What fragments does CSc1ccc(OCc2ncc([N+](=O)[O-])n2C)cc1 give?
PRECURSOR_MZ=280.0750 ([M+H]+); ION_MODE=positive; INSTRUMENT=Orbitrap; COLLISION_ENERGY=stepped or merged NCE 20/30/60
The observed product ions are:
<5%	42.0100; 42.0338; 54.0337; 95.0602 [C5H7N2+]; 110.0472 [C5H6N2O+]; 146.0600
5-30%	43.0178; 68.0493; 111.0426 [C4H5N3O+]; 125.0054 [C6H5OS+]; 233.0794 [C11H11N3O3+]; 280.0756 [C12H14N3O3S+]
>30%	55.0415; 140.0290 [C7H8OS+]; 140.0451 [C5H6N3O2+]; 141.0531 [C5H7N3O2+]
